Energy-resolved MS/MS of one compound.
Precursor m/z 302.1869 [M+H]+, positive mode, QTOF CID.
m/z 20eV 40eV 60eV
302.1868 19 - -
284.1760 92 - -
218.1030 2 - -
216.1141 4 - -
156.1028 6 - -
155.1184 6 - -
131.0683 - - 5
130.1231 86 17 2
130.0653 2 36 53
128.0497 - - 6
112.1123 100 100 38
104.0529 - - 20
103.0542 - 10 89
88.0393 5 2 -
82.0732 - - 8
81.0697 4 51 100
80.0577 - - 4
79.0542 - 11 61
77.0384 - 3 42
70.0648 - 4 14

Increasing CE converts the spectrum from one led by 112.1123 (C7H14N+) to one led by 81.0697 (C6H9+).
1. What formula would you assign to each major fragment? 284.1760 C17H22N3O+; 130.1231 C7H16NO+; 130.0653 C9H8N+; 112.1123 C7H14N+; 103.0542 C8H7+; 81.0697 C6H9+; 79.0542 C6H7+; 77.0384 C6H5+
2. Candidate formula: C17H23N3O2
3. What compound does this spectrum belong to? 1-[1-(3-cyanophenyl)ethyl]-3-[(2-hydroxycyclopentyl)methyl]-3-methylurea
4. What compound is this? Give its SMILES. CC(NC(=O)N(C)CC1CCCC1O)c1cccc(C#N)c1
